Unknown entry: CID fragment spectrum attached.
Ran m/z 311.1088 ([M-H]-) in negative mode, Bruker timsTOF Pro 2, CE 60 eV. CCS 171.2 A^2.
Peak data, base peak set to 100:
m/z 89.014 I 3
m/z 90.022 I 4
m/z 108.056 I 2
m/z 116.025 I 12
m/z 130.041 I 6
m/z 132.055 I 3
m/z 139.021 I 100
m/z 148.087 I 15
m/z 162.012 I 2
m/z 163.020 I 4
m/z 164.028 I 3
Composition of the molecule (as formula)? C15H16N6S. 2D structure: Cc1nc(Sc2nnc(C3CC3)n2C2CC2)c2cc[nH]c2n1. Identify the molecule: 3,4-dicyclopropyl-5-({2-methyl-7H-pyrrolo[2,3-d]pyrimidin-4-yl}sulfanyl)-4H-1,2,4-triazole.
